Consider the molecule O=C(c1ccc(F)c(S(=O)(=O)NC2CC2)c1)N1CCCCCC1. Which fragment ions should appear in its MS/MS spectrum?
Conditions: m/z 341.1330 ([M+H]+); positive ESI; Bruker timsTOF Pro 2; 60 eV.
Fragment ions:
```text
[75.023,4] <C6H3+>
[94.022,41] <C6H3F+>
[95.029,16] <C6H4F+>
[98.097,7] <C6H12N+>
[103.055,4]
[109.046,11] <C7H6F+>
[115.055,4]
[122.017,100] <C7H3FO+>
[130.065,7]
[133.046,7]
[134.044,4]
[135.054,5]
[150.036,6] <C8H5FNO+>
[151.043,5]
[186.987,4] <C7H4FO3S+>
[221.121,20]
```
Collision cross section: 180.3
